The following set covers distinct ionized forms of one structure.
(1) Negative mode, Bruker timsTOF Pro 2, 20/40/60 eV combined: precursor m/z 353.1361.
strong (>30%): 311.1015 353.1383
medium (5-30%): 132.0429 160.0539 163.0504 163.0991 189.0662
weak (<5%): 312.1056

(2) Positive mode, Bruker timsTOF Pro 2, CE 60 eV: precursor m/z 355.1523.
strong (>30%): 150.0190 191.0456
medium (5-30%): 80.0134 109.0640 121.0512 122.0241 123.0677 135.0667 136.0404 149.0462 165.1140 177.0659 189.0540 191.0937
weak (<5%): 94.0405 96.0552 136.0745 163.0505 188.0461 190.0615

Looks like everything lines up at 354.1434 from 353.1361 as [M-H]-; 354.1450 from 355.1523 as [M+H]+ neutral.
1. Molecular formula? C17H18N6O3
2. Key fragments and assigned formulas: from the [M-H]- precursor, 311.1015 C15H13N5O3-, 163.0991 C8H11N4-, 163.0504 C8H7N2O2-
3. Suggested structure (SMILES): Cc1oc2ncn(C)c(=O)c2c1C(=O)Nc1cncnc1N1CCCC1
4. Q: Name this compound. 3,6-dimethyl-4-oxo-N-[4-(pyrrolidin-1-yl)pyrimidin-5-yl]-3H,4H-furo[2,3-d]pyrimidine-5-carboxamide
